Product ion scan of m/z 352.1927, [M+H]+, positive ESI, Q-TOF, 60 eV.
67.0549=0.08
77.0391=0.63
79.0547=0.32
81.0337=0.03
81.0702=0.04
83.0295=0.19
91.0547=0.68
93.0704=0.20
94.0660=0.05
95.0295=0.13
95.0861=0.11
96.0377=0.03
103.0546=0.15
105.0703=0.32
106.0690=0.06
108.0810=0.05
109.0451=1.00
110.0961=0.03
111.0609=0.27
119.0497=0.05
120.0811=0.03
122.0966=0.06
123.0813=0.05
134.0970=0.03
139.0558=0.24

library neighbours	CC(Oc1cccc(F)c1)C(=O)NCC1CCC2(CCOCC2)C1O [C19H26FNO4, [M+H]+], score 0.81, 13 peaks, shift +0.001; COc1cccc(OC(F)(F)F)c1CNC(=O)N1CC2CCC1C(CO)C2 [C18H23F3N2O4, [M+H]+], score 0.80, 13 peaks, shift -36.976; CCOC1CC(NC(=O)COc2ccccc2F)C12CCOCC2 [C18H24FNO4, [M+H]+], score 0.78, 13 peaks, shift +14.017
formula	C19H26FNO4
diagnostic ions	109.0451 = fluorobenzyl; 77.0391 = phenyl
groups	amide; benzene ring; aryl fluoride
smiles	CCOC1CC(NC(=O)COc2cc(C)ccc2F)C12CCOCC2
